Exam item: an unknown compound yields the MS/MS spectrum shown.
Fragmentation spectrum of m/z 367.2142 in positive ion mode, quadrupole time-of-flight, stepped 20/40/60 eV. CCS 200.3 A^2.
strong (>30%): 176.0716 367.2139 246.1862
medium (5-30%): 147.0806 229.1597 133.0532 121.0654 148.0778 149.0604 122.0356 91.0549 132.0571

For [M+H]+ the neutral molecule weighs 367.2142 - 1.0073 = 366.2069.
Tolerance 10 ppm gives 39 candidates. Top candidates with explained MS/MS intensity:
C14H26N10S +1.8 ppm, 100%
C21H26N4O2 +3.7 ppm, 100%
C16H27ClN8 +6.0 ppm, 100%
Fragment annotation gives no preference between C21H26N4O2 and C14H26N10S; C21H26N4O2 is the formula (+3.7 ppm, RDBE 11).
With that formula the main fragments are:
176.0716 C10H10NO2+, loss of C11H17N3
148.0778 C9H10NO+, loss of C12H17N3O
147.0806 C10H11O+, loss of C11H16N4O
133.0532 C6H5N4+, loss of C15H22O2
122.0356 C5H4N3O+, loss of C16H23NO
121.0654 C8H9O+, loss of C13H18N4O; methoxybenzyl
91.0549 C7H7+, loss of C14H20N4O2; benzyl/tropylium
Matched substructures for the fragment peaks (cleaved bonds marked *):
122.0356 *C(=O)Nc1ccncn1
Confirmed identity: 3-cyclohexyl-7-methoxy-N-(pyrimidin-4-yl)-1,2,3,4-tetrahydroisoquinoline-2-carboxamide, C21H26N4O2, COc1ccc2c(c1)CN(C(=O)Nc1ccncn1)C(C1CCCCC1)C2
